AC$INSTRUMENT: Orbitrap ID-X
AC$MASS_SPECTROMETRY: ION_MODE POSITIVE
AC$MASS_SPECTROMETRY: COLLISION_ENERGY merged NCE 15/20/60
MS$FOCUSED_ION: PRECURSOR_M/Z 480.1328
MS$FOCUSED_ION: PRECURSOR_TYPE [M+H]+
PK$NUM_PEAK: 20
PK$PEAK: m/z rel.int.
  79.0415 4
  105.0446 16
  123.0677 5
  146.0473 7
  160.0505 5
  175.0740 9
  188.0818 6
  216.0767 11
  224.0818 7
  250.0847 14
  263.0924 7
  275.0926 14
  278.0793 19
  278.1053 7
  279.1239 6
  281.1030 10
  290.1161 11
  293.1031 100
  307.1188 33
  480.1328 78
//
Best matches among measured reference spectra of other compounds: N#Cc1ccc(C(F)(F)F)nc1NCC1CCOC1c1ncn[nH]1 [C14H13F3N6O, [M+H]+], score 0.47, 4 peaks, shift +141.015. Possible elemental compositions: C14H25Cl2F2N7O5 (-1.5 ppm), C23H21N5O5S (-1.7 ppm), C14H20F6N7O3P (-3.0 ppm), C19H31ClN3O3PS2 (+4.6 ppm); 176 CHNOPSFCl formulas within 5 ppm. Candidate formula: C23H21N5O5S. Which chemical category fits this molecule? Diazines / Pyrimidines and pyrimidine derivatives. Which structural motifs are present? methoxy; sulfonamide; benzene ring; pyridine; pyrimidine. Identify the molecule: Avosentan. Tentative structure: COc1ccccc1Oc1c(NS(=O)(=O)c2ccc(C)cn2)nc(-c2ccncc2)nc1OC.
